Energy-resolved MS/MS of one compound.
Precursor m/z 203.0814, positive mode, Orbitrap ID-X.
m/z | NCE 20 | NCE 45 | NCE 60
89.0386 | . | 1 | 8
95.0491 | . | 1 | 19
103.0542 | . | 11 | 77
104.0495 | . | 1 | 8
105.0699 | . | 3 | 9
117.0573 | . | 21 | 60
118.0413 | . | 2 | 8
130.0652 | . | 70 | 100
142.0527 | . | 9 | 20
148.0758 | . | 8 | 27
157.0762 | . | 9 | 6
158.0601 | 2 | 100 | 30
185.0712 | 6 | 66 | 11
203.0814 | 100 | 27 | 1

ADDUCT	[M+H]+
FRAGMENTS	185.0712 C11H9N2O+; 142.0527 C9H6N2+; 103.0542 C8H7+; 95.0491 C6H7O+
FORMULA	C11H10N2O2
NAME	2-(1H-imidazol-1-yl)-5-methylbenzoic acid
SMILES	Cc1ccc(-n2ccnc2)c(C(=O)O)c1
